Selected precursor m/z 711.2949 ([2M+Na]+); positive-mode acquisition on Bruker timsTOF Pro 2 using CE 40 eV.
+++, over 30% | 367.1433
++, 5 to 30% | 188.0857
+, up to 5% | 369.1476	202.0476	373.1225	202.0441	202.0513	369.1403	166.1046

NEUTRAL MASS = 344.1536
PRECURSOR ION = C38H42F2N4NaO6+
FRAGMENTS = 367.1433 C19H21FN2NaO3+
FORMULA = C19H21FN2O3
RDBE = 10
SMILES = COC(=O)c1c(C)[nH]c(C(=O)N(Cc2ccccc2F)C2CC2)c1C
NAME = methyl 5-{cyclopropyl[(2-fluorophenyl)methyl]carbamoyl}-2,4-dimethyl-1H-pyrrole-3-carboxylate
